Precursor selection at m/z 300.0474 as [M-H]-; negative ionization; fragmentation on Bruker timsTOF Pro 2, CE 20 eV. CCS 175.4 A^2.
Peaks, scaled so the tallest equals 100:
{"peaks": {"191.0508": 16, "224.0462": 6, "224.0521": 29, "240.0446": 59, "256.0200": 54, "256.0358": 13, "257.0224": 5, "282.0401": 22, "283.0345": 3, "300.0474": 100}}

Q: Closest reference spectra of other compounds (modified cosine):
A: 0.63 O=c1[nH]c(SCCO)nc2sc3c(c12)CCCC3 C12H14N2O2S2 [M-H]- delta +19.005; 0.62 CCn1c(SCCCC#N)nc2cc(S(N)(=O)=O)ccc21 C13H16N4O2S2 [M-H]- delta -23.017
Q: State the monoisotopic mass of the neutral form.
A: 301.0555
Q: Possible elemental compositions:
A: C11H15N3O3S2 (-2.7 ppm), C8H17Cl2N5OS (+5.3 ppm), C9H14F3N3OS2 (+5.4 ppm); 52 CHNOPSFCl formulas within 10 ppm
Q: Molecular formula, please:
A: C11H15N3O3S2
Q: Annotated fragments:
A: 282.0401 C11H12N3O2S2-, 256.0358 C10H12N2O2S2-
Q: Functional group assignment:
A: alcohol, sulfonamide, thioether, benzene ring, imidazole
Q: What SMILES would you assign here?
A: c1(S(N)(=O)=O)ccc2c(c1)nc(SCCO)n2CC
